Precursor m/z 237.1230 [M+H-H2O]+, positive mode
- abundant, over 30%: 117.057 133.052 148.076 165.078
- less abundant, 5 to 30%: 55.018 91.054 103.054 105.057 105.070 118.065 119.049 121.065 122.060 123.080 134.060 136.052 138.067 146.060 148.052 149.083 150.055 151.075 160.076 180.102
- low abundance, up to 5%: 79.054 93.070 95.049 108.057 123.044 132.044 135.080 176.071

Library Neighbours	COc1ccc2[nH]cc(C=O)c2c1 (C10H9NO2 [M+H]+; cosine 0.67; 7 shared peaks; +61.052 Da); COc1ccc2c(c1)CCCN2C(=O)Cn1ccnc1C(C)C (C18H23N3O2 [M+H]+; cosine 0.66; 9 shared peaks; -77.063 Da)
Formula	C12H18N2O4
Fragments	165.078 C9H11NO2+, 148.076 C9H10NO+, 136.052 C8H8O2+, 133.052 C8H7NO+, 117.057 C8H7N+
Diagnostic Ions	91.054 = benzyl/tropylium
Class	Methoxybenzenes
Name	midodrine
Smiles	COc1ccc(OC)c(C(O)CNC(=O)CN)c1
Instrument	Orbitrap ID-X
Collision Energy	60% (normalized)
